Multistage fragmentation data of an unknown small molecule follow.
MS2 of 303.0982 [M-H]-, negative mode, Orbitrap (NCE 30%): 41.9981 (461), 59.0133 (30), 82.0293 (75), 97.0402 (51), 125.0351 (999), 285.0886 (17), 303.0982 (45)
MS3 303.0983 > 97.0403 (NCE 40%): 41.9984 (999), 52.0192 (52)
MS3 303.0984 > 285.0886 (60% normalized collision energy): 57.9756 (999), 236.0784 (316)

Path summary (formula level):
C15H15N2O5- -(C11H10O4)-> C4H5N2O-
C15H15N2O5- -(H2O)-> C15H13N2O4-
Formula	C15H16N2O5
Smiles	COc1cccc(C(CC(=O)O)NC(=O)c2ncoc2C)c1
